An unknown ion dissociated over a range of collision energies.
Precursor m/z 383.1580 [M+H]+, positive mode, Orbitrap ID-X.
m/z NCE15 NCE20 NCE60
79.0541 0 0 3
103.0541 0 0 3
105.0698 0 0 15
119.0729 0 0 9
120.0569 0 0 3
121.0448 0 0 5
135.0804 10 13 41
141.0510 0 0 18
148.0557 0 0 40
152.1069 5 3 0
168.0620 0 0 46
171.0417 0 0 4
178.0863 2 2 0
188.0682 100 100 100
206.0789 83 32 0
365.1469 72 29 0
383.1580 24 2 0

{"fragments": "365.1469 C19H20F3N2O2+; 206.0789 C9H11F3NO+; 188.0682 C9H9F3N+; 168.0620 C9H8F2N+; 141.0510 C8H7F2+; 135.0804 C9H11O+; 105.0698 C8H9+", "formula": "C19H21F3N2O3", "smiles": "COc1ccc(CCNC(=O)NCC(O)c2ccc(C(F)(F)F)cc2)cc1"}
